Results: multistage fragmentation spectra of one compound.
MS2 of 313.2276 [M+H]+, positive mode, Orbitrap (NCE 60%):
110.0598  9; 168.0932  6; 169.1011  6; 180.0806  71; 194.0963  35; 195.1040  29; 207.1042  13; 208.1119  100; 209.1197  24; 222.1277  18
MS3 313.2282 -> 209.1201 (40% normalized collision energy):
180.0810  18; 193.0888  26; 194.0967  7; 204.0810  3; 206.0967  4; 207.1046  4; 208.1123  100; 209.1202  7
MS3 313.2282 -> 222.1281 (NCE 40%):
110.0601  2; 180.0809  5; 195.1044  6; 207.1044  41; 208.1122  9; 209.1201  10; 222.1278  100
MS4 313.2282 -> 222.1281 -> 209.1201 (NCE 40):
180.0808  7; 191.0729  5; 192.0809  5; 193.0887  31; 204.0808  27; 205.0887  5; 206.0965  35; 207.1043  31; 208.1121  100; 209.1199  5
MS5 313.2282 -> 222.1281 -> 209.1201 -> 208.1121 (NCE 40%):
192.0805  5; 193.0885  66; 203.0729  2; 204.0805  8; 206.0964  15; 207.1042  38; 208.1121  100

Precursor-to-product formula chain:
C20H29N2O+ -(C5H14NO)-> C15H15N+
C20H29N2O+ -(C4H13NO)-> C16H16N+ -(CH)-> C15H15N+ -(H)-> C15H14N+
FORMULA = C20H28N2O
SMILES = CCc1cccc(CC)c1C(OCCN(C)C)c1ccncc1
